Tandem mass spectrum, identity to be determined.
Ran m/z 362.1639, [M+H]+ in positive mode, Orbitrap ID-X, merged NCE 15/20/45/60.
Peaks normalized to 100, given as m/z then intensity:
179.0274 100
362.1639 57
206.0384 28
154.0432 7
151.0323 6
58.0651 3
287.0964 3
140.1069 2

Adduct [M+H]+ -> M = 362.1639 - 1.0073 = 361.1566 Da
Tolerance 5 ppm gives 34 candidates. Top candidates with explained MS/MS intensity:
C15H25FN3O4P -0.1 ppm, 100%
C16H25ClFN3O3 -0.6 ppm, 100%
C17H23N5O2S -1.7 ppm, 100%
Equal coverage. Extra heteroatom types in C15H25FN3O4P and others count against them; C17H23N5O2S stands (-1.7 ppm, RDBE 9).
Given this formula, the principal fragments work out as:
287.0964 C14H15N4OS+, loss of C3H9NO
206.0384 C9H8N3OS+, loss of C8H16N2O
58.0651 C3H8N+, loss of C14H16N4O2S
Substructures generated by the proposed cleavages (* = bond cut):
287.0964 *C1CCN(C(=O)c2cnn(-c3nc(CC)cs3)c2)CC1*
206.0384 *C(=O)c1cnn(-c2nc(CC)cs2)c1
58.0651 *CCN(*)C
We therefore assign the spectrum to CCc1csc(-n2cc(C(=O)N3CCC4OCCN(C)C4C3)cn2)n1, a compound of formula C17H23N5O2S.
